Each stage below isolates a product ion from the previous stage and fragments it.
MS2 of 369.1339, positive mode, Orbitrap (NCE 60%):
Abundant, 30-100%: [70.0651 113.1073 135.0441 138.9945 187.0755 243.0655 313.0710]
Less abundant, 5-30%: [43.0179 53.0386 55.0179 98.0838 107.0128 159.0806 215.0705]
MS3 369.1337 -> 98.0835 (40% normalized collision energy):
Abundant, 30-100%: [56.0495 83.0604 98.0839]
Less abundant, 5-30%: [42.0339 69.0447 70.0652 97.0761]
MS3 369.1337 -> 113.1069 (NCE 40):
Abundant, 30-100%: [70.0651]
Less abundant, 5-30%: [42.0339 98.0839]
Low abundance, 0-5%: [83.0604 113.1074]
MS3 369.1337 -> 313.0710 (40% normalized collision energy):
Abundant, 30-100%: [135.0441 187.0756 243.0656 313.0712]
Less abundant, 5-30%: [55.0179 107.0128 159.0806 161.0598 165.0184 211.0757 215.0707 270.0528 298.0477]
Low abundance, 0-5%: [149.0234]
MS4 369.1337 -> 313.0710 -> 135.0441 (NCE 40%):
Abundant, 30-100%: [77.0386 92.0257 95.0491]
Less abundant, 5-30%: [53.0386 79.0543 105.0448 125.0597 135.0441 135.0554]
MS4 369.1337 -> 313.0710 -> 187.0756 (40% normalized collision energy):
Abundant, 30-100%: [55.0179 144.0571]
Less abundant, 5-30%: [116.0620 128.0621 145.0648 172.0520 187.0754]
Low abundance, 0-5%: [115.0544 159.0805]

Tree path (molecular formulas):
C21H21O6+ -(C4H8)-> C17H13O6+
{"adduct": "[M+H]+", "formula": "C21H20O6", "class": "Phenylpropanoids and polyketides > Flavonoids > Flavones", "np_class": "Shikimates and Phenylpropanoids; Flavonoids", "smiles": "COc1ccc(-c2oc3c(CC=C(C)C)c(O)cc(O)c3c(=O)c2O)cc1", "name": "Icaritin"}
